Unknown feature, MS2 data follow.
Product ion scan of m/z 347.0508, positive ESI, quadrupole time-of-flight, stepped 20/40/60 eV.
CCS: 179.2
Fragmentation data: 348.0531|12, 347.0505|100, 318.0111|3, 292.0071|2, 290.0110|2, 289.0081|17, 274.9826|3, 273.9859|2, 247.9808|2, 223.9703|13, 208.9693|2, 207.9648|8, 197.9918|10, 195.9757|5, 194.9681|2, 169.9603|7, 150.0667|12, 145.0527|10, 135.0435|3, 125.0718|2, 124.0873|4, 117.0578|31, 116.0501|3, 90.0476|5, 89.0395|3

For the [M+H]+ case the neutral comes to 347.0508 - 1.0073 = 346.0435 Da.
The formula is C15H15BrN4O (+1.7 ppm, RDBE 10).
Breaking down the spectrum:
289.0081 C12H10BrN4+, loss of C3H6O
223.9703 C9H7BrNO+, loss of C6H9N3
197.9918 C8H9BrN+, loss of C7H7N3O
150.0667 C7H8N3O+, loss of C8H8BrN
117.0578 C8H7N+, loss of C7H9BrN3O
Fragment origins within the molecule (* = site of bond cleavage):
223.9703 *C(=O)c1cc(Br)cnc1C1CC1
197.9918 *c1cc(Br)cnc1C1CC1
150.0667 *C(=O)Nc1cnc(CC)nc1
117.0578 *c1cnc(C2CC2)c(*)c1
It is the C15H15BrN4O compound drawn as CCc1ncc(NC(=O)c2cc(Br)cnc2C2CC2)cn1.
Isomers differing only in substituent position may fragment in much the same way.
